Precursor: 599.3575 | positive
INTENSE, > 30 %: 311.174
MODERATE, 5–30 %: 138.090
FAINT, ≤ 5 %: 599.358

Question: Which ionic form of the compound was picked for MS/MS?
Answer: [2M+Na]+
Question: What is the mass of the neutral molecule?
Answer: 288.1838
Question: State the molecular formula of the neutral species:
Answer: C17H24N2O2
Question: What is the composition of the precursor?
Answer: C34H48N4NaO4+
Question: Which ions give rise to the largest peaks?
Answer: 311.174 C17H24N2NaO2+, 138.090 C6H13NNaO+
Question: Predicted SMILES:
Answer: CC1CCN(C(=O)NCc2ccc3c(c2)CCC3)C1CO
Question: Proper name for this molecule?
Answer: N-[(2,3-dihydro-1H-inden-5-yl)methyl]-2-(hydroxymethyl)-3-methylpyrrolidine-1-carboxamide
Question: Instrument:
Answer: Bruker timsTOF Pro 2
Question: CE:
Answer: stepped 20/40/60 eV
Question: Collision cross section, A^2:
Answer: 239.7
